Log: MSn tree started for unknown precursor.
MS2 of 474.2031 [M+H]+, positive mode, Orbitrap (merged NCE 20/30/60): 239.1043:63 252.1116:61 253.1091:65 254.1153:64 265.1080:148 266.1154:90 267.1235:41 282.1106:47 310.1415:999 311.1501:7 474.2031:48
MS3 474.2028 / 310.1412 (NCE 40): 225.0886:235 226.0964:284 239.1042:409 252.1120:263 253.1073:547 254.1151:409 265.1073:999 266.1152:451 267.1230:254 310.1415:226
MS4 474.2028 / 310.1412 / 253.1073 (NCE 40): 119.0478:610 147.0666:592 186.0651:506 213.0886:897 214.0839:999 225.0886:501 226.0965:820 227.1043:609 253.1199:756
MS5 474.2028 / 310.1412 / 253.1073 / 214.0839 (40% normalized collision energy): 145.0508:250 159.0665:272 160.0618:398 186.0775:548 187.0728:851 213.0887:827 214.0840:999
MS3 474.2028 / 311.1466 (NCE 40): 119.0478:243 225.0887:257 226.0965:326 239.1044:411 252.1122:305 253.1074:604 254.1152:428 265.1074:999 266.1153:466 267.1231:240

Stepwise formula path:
C20H28N9O3S+, minus C5H12N2O2S gives C15H16N7O+, minus CH3N3 gives C14H13N4O+, minus C3H3 gives C11H10N4O+
Q: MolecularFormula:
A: C20H27N9O3S
Q: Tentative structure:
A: N1(c2nc(-c3cnc(N)nc3)cn3cc(CN4CCN(S(C)(=O)=O)CC4)nc23)CCOCC1
